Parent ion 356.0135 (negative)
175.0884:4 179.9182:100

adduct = [M-H]-
formula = C15H14Cl3N3O
fragments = 179.9182 C5HCl3N-, 175.0884 C10H11N2O-
smiles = Cc1ccnc(C(C)C)c1NC(=O)c1cc(Cl)c(Cl)nc1Cl
instrument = Orbitrap ID-X
collision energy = NCE 60
